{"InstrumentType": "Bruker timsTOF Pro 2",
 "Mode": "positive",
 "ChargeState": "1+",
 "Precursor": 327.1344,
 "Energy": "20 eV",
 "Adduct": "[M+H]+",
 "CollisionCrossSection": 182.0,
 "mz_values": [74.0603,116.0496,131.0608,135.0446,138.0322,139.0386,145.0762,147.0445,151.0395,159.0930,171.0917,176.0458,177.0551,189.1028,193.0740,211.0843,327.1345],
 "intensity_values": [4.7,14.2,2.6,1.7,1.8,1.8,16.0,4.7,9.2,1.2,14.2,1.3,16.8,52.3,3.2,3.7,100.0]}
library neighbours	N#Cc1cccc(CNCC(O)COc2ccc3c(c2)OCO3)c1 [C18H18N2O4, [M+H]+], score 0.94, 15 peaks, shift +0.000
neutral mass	326.1267
formula	C18H18N2O4
name	4-({[3-(1,3-dioxaindan-5-yloxy)-2-hydroxypropyl]amino}methyl)benzonitrile
smiles	N#Cc1ccc(CNCC(O)COc2ccc3c(c2)OCO3)cc1
